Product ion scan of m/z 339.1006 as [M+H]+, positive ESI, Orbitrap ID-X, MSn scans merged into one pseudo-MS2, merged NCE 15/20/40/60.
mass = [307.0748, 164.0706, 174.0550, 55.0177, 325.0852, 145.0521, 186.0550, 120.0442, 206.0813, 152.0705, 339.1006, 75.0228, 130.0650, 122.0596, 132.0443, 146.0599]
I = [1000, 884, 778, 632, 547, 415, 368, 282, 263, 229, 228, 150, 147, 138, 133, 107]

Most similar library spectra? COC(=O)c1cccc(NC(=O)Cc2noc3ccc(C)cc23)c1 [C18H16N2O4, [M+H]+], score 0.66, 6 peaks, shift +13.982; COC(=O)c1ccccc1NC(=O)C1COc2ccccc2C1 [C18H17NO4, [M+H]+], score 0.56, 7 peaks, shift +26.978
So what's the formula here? C15H18N2O5S
Propose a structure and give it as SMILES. COC(=O)c1ccc(NC(=O)C2CN(S(=O)(=O)C3CC3)C2)cc1
